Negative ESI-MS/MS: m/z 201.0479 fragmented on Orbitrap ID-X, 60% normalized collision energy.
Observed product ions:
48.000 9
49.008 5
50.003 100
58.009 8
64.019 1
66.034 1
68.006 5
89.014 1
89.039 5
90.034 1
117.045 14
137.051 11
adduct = [M-H]-
formula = C8H8F2N2O2
smiles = O=C(O)c1cn(C2CC2)nc1C(F)F
